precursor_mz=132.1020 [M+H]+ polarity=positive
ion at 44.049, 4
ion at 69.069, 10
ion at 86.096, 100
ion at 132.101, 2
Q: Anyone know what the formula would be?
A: C6H13NO2
Q: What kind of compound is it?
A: Amino acids, peptides, and analogues
Q: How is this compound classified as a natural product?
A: Amino acids and Peptides; Small peptides
Q: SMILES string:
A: C(=O)(O)C(N)C(C)CC
Q: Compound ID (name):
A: D-Isoleucine
Q: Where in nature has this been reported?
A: Caenorhabditis elegans, Homo sapiens, Escherichia coli and 16 more
Q: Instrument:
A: Orbitrap ID-X
Q: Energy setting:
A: 20% (normalized)
